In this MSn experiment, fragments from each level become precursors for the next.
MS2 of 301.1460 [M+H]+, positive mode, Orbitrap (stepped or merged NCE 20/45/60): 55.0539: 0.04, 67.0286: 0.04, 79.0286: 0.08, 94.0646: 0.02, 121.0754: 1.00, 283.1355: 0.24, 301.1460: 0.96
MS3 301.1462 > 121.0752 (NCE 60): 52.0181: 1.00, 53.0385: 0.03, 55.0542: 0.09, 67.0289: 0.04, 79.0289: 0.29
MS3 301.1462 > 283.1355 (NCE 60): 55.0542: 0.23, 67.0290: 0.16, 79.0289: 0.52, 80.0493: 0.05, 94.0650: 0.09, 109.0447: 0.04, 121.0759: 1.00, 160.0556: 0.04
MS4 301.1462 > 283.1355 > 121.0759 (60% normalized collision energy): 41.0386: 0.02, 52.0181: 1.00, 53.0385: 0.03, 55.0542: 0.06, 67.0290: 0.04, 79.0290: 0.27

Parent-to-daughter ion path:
C16H18FN4O+ -(H2O)-> C16H16FN4+
Formula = C16H17FN4O
Smiles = Cc1ccc(NC(=O)c2cc(N3CCCC3)ncn2)cc1F
